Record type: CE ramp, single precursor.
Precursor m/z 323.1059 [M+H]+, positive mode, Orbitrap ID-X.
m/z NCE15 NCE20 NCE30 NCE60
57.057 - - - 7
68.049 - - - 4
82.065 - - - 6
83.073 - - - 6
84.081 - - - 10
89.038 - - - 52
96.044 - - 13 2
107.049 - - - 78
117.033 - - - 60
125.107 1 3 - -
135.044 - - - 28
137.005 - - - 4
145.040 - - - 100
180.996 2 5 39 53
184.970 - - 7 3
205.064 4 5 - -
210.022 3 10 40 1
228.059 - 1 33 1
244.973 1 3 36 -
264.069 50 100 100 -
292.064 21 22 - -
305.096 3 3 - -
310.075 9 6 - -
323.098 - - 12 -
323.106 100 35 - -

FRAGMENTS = 292.064 C14H14NO4S+, 264.069 C13H14NO3S+, 210.022 C9H8NO3S+, 180.996 C8H5O3S+, 117.033 C8H5O+, 107.049 C7H7O+, 96.044 C5H6NO+, 89.038 C7H5+
FORMULA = C15H18N2O4S
SMILES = CNC(=O)C1CCCN(S(=O)(=O)c2cccc3ccoc23)C1
